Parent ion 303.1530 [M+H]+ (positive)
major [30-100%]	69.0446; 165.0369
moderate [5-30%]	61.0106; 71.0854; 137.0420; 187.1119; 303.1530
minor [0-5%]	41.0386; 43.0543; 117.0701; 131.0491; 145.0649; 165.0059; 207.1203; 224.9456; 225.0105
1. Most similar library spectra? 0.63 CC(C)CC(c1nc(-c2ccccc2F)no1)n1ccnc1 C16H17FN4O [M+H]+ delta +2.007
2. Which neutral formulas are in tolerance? C17H22N2OS (+1.5 ppm), C15H24FO3P (+3.4 ppm), C8H23ClN6O4 (-4.0 ppm), C16H27ClOS (-4.6 ppm); 17 CHNOPSFCl formulas within 5 ppm
3. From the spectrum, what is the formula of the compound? C17H22N2OS
4. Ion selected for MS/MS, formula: C17H23N2OS+
5. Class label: Phenol ethers
6. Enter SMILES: CCCCCOc1ccccc1C(=CSC)n1ccnc1
7. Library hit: Neticonazole
8. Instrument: Orbitrap ID-X
9. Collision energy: NCE 20
